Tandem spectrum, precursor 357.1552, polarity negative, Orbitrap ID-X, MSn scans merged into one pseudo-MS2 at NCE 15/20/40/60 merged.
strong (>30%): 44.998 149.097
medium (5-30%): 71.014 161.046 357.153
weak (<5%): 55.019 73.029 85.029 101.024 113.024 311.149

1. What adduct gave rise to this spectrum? [M+HCOO]-
2. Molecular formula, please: C16H24O6
3. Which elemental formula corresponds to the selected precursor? C17H25O8-
4. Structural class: Prenol lipids / Terpene glycosides
5. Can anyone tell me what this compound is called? Thymol beta-D-glucopyranoside
6. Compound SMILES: Cc1ccc(C(C)C)c(OC2OC(CO)C(O)C(O)C2O)c1
7. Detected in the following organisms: Chiliadenus montanus
